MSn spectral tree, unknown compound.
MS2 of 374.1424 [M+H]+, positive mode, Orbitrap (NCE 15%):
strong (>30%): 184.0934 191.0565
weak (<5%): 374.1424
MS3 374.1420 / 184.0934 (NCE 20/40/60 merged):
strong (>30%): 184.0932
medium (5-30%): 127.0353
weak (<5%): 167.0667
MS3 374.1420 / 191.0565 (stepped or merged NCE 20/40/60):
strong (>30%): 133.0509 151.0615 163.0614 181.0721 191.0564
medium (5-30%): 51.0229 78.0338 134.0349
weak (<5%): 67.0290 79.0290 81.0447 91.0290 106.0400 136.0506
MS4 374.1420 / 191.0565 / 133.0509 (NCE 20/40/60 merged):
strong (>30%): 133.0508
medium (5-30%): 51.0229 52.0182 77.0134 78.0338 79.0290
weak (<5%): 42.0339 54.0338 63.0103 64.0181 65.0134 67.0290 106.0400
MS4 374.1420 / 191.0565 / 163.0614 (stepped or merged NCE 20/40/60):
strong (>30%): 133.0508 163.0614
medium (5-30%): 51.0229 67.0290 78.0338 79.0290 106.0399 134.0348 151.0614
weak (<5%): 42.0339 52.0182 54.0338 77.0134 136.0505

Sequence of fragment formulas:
C18H18F2N5O2+, minus C8H6N4O2 gives C10H12F2N+
C18H18F2N5O2+, minus C10H11F2N gives C8H7N4O2+, minus C2H2O2 gives C6H5N4+
C18H18F2N5O2+, minus C10H11F2N gives C8H7N4O2+, minus CO gives C7H7N4O+
Question: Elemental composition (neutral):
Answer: C18H17F2N5O2
Question: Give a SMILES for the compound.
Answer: Cn1ncc2c(=O)n(CC(=O)N3CCC(c4c(F)cccc4F)C3)cnc21
